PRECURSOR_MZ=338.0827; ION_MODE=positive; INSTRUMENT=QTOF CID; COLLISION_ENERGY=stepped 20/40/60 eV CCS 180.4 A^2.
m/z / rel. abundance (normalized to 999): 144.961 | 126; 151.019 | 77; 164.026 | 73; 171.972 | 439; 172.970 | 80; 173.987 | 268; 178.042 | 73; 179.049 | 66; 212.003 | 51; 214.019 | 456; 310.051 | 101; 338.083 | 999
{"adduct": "[M+H]+", "formula": "C16H17Cl2N3O", "smiles": "N#CC1(C(=O)NC2CCN(c3ccc(Cl)cc3Cl)C2)CCC1"}
